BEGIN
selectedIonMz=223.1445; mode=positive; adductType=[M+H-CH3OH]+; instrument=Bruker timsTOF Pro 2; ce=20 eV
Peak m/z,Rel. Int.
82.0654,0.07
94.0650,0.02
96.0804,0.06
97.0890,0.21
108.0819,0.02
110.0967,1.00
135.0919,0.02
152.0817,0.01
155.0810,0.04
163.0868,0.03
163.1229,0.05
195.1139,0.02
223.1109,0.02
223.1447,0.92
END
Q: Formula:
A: C13H22N2O3
Q: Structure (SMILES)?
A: COCc1cc(CN2CCCC(C)(OC)C2)no1
